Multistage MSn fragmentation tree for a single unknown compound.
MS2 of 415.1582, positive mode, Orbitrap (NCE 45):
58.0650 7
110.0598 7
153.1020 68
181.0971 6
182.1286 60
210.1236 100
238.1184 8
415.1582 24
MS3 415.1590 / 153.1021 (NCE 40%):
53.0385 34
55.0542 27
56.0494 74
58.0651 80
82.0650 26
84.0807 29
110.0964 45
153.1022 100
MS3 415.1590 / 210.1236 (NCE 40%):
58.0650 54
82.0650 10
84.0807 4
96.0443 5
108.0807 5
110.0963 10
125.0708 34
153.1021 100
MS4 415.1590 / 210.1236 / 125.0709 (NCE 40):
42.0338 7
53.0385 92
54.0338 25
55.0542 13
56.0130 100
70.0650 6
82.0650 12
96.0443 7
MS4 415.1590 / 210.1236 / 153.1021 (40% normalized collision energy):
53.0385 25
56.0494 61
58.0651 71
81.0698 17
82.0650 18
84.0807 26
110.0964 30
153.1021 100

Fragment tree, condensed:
C18H22F3N4O4+, minus C10H9F3N2O3 gives C8H13N2O+
C18H22F3N4O4+, minus C8H6F3NO2 gives C10H16N3O2+, minus C4H7NO gives C6H9N2O+
C18H22F3N4O4+, minus C8H6F3NO2 gives C10H16N3O2+, minus C2H3NO gives C8H13N2O+
Adduct	[M+H]+
Formula	C18H21F3N4O4
Smiles	CCN1CCC2(CC1)NC(=O)N(CC(=O)Nc1ccc(OC(F)(F)F)cc1)C2=O
